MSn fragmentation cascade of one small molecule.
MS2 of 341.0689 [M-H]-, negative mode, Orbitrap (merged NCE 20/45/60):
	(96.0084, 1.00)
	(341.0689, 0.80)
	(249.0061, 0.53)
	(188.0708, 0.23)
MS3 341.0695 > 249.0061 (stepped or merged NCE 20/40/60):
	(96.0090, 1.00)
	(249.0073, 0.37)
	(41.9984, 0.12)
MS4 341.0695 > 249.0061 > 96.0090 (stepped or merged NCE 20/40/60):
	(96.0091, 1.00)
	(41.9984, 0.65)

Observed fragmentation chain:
C18H14ClN2O3- -(C7H8)-> C11H6ClN2O3- -(C7H4ClNO)-> C4H2NO2-
1. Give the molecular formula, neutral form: C18H15ClN2O3
2. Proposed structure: O=C(NN1C(=O)C2C3C=CC(C4CC34)C2C1=O)c1ccc(Cl)cc1
3. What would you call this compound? 4-chloro-N-(1,3-dioxooctahydro-4,6-ethenocyclopropa[f]isoindol-2(1H)-yl)benzamide
